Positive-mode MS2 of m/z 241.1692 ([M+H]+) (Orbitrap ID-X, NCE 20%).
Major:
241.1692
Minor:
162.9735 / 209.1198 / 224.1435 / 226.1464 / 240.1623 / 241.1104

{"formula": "C16H20N2", "fragments": "226.1464 C15H18N2+; 224.1435 C16H18N+", "class": "Benzenoids > Benzene and substituted derivatives > Biphenyls and derivatives", "smiles": "Cc1cc(-c2cc(C)c(N)c(C)c2)cc(C)c1N", "name": "3,3',5,5'-Tetramethylbenzidine"}
